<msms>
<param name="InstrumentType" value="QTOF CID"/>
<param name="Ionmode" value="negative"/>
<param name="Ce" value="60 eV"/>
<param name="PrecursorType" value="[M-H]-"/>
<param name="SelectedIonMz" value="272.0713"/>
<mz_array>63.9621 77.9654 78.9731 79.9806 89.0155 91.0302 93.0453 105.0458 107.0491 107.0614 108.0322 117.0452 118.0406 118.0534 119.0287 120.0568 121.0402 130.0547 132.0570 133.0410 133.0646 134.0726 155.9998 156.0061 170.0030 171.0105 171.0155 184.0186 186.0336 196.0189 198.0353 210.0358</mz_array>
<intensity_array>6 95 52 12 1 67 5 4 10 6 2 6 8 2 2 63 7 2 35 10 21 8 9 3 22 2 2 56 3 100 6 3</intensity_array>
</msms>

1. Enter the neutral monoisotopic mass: 273.0783
2. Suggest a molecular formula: C10H15N3O4S
3. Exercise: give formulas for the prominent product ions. 196.0189 C7H6N3O2S-, 184.0186 C6H6N3O2S-, 170.0030 C5H4N3O2S-, 155.9998 C5H4N2O2S-, 79.9806 H2NO2S-, 78.9731 HNO2S-, 77.9654 NO2S-, 63.9621 O2S-
4. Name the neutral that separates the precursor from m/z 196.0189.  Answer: C3H8O2
5. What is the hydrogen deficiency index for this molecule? 5
6. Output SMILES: CN(c1ccc(S(N)(=O)=O)cn1)C1COCC1O
